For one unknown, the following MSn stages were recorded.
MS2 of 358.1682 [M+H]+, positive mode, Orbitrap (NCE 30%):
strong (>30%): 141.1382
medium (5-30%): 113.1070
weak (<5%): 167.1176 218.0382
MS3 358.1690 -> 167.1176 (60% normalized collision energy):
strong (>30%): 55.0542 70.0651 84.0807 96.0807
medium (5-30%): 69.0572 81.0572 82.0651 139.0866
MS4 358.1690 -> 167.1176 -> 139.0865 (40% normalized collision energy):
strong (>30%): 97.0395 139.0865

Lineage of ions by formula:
C18H24N5OS+ -(C9H9N3S)-> C9H15N2O+ -(C2H4)-> C7H11N2O+
Formula	C18H23N5OS
Smiles	c1(CNC(=O)N2CCC(N3CCCC3)C2)nnc(-c2ccccc2)s1
